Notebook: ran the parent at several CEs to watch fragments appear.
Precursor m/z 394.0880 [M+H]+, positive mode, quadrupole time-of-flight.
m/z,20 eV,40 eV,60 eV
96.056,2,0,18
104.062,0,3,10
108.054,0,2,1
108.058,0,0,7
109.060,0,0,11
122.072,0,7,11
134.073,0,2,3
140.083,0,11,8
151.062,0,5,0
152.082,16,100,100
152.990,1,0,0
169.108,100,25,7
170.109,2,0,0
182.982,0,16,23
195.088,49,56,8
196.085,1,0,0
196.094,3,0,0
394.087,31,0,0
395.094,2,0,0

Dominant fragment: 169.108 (C7H13N4O+) at low energy, 152.082 (C7H10N3O+) at high energy.
Peak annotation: 195.088 C8H11N4O2+, 182.982 C8H8Br+, 169.108 C7H13N4O+, 152.082 C7H10N3O+, 140.083 C6H10N3O+, 122.072 C6H8N3+, 104.062 C8H8+, 96.056 C4H6N3+
State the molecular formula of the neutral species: C16H20BrN5O2
Give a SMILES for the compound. Cc1cc(CNC(=O)NCc2nnc3n2CCOCC3)ccc1Br
